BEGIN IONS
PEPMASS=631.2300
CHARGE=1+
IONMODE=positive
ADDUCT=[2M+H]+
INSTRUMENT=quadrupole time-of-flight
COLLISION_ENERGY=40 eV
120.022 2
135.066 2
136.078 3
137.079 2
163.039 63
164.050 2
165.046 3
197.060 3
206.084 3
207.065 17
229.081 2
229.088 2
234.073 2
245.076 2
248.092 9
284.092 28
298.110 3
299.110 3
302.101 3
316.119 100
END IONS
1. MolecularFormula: C17H17NO5
2. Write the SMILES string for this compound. COC(=O)c1cccc(C(=O)N2CCOC(c3ccco3)C2)c1
